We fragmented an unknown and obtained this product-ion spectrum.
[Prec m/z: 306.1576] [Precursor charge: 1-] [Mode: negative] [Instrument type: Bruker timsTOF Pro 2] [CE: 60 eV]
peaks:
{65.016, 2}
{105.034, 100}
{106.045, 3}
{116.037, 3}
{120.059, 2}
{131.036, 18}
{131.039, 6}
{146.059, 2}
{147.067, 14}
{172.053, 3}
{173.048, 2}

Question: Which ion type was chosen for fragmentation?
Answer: [M-H]-
Question: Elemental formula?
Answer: C14H21N5O3
Question: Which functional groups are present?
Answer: amide, methoxy, pyrazole
Question: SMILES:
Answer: COCCC(COC)NC(=O)c1c[nH]nc1-c1cnn(C)c1
